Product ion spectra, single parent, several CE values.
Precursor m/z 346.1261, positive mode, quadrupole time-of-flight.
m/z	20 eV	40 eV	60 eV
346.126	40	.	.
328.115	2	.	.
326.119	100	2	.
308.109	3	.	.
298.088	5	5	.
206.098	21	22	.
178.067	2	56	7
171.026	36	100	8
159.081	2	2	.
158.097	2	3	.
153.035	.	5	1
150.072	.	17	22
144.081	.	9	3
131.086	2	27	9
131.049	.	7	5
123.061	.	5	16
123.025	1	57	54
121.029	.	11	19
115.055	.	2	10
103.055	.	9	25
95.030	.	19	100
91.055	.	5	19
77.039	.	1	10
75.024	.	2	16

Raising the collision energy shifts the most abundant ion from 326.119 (C19H17FNO3+) to 95.030 (C6H4F+).
What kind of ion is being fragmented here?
[M+H]+
Which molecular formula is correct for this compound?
C19H17F2NO3
Canonical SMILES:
FC(F)Oc1ccccc1C(=O)N1CCC2(C1)OCc1ccccc12
Identified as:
1'-[2-(difluoromethoxy)benzoyl]-3H-spiro[2-benzofuran-1,3'-pyrrolidine]
